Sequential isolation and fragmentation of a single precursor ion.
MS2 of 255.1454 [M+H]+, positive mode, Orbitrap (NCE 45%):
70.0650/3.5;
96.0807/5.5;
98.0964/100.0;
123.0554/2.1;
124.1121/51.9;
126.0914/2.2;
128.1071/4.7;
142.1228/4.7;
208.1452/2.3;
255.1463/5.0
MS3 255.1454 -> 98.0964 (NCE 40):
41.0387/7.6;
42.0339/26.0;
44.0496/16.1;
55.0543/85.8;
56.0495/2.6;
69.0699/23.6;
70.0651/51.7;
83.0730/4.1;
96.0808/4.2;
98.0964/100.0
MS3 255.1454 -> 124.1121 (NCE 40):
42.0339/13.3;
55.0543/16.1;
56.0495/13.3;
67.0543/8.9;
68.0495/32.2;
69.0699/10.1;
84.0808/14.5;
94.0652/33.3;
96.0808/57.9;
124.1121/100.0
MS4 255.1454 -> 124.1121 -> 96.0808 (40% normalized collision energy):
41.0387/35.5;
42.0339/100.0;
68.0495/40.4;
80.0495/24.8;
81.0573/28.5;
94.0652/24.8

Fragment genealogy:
C11H19N4O3+ -(C5H7N3O3)-> C6H12N+
C11H19N4O3+ -(C3H5N3O3)-> C8H14N+ -(C2H4)-> C6H10N+
What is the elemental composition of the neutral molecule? C11H18N4O3
What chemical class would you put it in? Allyl-type 1,3-dipolar organic compounds / Organic nitro compounds
Structure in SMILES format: O=[N+]([O-])c1nccn1CC(O)CN1CCCCC1
Substance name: Pimonidazole
